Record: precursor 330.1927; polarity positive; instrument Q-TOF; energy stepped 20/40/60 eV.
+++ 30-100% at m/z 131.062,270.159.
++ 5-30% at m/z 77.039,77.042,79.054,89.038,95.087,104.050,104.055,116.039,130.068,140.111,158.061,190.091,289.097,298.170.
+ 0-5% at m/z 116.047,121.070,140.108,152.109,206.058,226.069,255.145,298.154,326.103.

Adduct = [M+H]+
Formula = C17H23N5O2
Fragments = 298.170 C16H20N5O+, 158.061 C10H8NO+, 140.108 C8H14NO+, 104.050 C7H6N+, 95.087 C7H11+, 89.038 C7H5+, 79.054 C6H7+, 77.039 C6H5+
Smiles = COC1CCC(CC(=O)NCc2ccc(-c3nnn[nH]3)cc2)CC1
